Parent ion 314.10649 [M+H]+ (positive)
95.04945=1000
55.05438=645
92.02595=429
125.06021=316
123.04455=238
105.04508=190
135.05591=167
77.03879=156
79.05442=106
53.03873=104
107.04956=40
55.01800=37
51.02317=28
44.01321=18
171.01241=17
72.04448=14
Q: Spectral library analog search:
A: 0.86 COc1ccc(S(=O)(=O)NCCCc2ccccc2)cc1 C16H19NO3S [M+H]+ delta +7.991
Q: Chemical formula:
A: C14H19NO5S
Q: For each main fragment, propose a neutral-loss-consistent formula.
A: 125.06021 C7H9O2+; 123.04455 C7H7O2+; 95.04945 C6H7O+; 92.02595 C6H4O+; 79.05442 C6H7+; 77.03879 C6H5+; 55.05438 C4H7+; 53.03873 C4H5+
Q: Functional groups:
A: amide; methoxy; sulfonamide; benzene ring
Q: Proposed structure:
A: COc1ccc(S(=O)(=O)NC(=O)C(C)OCC2CC2)cc1
Q: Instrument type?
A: Orbitrap ID-X
Q: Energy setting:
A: 60% (normalized)
